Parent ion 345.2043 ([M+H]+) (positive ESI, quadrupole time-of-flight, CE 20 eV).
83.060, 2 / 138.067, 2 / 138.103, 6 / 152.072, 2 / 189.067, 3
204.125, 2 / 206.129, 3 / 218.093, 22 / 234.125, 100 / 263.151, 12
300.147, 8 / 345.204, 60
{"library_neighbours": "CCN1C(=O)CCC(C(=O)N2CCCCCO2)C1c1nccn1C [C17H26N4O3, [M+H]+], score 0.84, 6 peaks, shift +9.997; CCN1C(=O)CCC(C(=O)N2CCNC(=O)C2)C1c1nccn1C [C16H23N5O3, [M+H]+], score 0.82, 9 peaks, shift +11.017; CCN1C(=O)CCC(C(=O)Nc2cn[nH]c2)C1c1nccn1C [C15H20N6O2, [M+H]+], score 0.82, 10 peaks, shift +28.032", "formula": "C17H24N6O2", "fragments": "263.151 C13H19N4O2+; 234.125 C12H16N3O2+; 218.093 C11H12N3O2+", "smiles": "CCN1C(=O)CCC(C(=O)N(C)c2ccn(C)n2)C1c1nccn1C"}
